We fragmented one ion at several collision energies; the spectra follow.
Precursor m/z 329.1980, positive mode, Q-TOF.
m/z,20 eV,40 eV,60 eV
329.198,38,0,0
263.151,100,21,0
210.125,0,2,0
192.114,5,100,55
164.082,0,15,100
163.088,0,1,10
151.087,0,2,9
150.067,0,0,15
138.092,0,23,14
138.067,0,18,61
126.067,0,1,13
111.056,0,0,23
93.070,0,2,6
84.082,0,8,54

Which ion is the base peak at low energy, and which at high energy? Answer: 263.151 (C13H19N4O2+) and 164.082 (C8H10N3O+), respectively.
Name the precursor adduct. [M+H]+. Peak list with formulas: 263.151 C13H19N4O2+, 192.114 C10H14N3O+, 164.082 C8H10N3O+, 150.067 C7H8N3O+, 138.092 C8H12NO+, 138.067 C6H8N3O+, 126.067 C5H8N3O+, 111.056 C5H7N2O+. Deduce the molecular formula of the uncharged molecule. C18H24N4O2. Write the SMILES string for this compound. Cn1ccnc(N2CCCC(NC(=O)C3CC4C=CC3C4)C2)c1=O.
